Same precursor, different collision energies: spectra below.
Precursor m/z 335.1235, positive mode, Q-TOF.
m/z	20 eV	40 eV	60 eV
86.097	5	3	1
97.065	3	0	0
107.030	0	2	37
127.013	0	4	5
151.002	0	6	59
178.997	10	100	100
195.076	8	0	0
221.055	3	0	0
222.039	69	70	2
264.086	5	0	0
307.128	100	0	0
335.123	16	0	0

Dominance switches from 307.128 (C16H20FN2OS+) to 178.997 (C9H4FOS+) across the collision energy range.
- Precursor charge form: [M+H]+
- Fragmentation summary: 307.128 C16H20FN2OS+, 222.039 C11H9FNOS+, 178.997 C9H4FOS+, 151.002 C8H4FS+
- Formula: C17H19FN2O2S
- Structural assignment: CCCC1(C)C(=O)NCCN1C(=O)c1cc2cc(F)ccc2s1
